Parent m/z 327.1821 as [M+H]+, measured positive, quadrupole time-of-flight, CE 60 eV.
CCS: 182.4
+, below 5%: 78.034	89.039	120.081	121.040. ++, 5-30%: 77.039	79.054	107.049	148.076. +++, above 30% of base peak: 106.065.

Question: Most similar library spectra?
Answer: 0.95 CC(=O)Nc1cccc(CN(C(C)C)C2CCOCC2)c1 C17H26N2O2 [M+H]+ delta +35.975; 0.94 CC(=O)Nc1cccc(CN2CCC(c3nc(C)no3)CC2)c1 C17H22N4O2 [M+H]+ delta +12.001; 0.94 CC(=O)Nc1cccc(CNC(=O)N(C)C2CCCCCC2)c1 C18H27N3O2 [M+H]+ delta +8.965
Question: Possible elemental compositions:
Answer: C18H22N4O2 (+1.7 ppm), C12H24F2N4O4 (-5.3 ppm), C13H22F4N4O (+5.7 ppm), C17H26O6 (+5.8 ppm), C18H27FO2S (+9.9 ppm); 34 CHNOPSFCl formulas within 10 ppm
Question: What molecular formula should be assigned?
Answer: C18H22N4O2
Question: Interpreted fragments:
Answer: 106.065 C7H8N+, 79.054 C6H7+, 77.039 C6H5+
Question: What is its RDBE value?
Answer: 10
Question: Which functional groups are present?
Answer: amide, benzene ring, pyridine
Question: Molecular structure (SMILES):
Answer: CCCNC(=O)c1ccc(NCc2cccc(NC(C)=O)c2)nc1
